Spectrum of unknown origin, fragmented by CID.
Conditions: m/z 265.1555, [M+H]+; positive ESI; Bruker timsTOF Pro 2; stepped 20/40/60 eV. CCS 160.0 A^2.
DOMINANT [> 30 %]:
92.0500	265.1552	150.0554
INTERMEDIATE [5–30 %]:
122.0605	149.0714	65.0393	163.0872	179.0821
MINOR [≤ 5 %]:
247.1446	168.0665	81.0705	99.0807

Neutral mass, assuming [M+H]+: 265.1555 - 1.0073 = 264.1482 Da.
Searched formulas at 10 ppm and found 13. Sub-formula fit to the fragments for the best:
C14H20N2O3 +3.1 ppm, 97%
C12H17FN6 -6.2 ppm, 47%
C7H17FN8O2 +9.0 ppm, 39%
m/z 150.0554 fits C14H20N2O3 (as C8H8NO2+) and rules out C12H17FN6.
Most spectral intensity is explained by C14H20N2O3; it sits at +3.1 ppm with RDBE 6.
Proposed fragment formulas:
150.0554 C8H8NO2+, loss of C6H13NO
149.0714 C8H9N2O+, loss of C6H12O2
122.0605 C7H8NO+, loss of C7H13NO2
92.0500 C6H6N+, loss of C8H15NO3
65.0393 C5H5+, loss of C9H16N2O3
The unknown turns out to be 3-methoxy-5-methyl-N-[(oxan-3-yl)methyl]pyridine-2-carboxamide; its formula is C14H20N2O3 and its SMILES is COc1cc(C)cnc1C(=O)NCC1CCCOC1.
